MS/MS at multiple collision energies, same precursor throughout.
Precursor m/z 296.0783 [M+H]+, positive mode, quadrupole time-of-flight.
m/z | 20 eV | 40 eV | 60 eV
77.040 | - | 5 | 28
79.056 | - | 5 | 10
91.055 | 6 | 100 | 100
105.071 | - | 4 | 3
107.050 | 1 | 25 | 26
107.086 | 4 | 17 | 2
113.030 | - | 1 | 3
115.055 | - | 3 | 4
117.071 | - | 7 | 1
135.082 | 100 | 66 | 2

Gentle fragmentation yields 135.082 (C9H11O+) as the main ion, while stronger fragmentation makes 91.055 (C7H7+) the main ion.
Can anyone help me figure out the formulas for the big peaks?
135.082 C9H11O+, 107.086 C8H11+, 107.050 C7H7O+, 91.055 C7H7+, 79.056 C6H7+, 77.040 C6H5+
Formula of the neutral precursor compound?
C14H17NO2S2
Annotated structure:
CCOc1ccccc1CS(=O)Cc1csc(C)n1
